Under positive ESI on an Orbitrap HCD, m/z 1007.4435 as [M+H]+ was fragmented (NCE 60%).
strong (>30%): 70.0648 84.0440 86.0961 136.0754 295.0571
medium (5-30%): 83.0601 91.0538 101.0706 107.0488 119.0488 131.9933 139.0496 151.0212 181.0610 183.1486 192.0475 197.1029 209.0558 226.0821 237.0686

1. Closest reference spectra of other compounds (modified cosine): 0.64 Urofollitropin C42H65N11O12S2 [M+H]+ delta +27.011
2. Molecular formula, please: C43H66N12O12S2
3. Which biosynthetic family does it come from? Amino acids and Peptides > Oligopeptides
4. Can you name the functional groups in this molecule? amide; lactam; phenol; primary amine; benzene ring; pyrrolidine
5. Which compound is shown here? oxystin
6. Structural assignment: CCC(C)C1NC(=O)C(Cc2ccc(O)cc2)NC(=O)C(N)CSSCC(C(=O)N2CCCC2C(=O)NC(CC(C)C)C(=O)NCC(N)=O)NC(=O)C(CC(N)=O)NC(=O)C(CCC(N)=O)NC1=O
